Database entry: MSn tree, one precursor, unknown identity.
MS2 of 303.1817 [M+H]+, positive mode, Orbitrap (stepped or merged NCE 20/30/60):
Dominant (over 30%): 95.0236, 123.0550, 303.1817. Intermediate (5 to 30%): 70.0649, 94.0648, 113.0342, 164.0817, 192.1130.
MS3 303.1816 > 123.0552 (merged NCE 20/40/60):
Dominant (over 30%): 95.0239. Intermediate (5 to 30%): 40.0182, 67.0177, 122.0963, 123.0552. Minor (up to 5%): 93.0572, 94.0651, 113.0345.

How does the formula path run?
C16H23N4O2+ -(C10H16N2O)-> C6H7N2O+
State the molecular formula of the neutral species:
C16H22N4O2
Structure, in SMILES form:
n1oc(CC)c(C2CCCN2C(=O)c2ccnn2CC)c1C
Compound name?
5-ETHYL-4-[1-(1-ETHYL-1H-PYRAZOLE-5-CARBONYL)PYRROLIDIN-2-YL]-3-METHYL-1,2-OXAZOLE
